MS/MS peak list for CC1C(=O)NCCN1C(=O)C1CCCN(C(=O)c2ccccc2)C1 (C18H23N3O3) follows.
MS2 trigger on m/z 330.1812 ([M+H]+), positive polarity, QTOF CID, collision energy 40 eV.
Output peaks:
m/z: 77.0391 105.0339 188.1078 216.1022
Abundance: 13 100 11 2
Ion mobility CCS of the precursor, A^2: 180.5
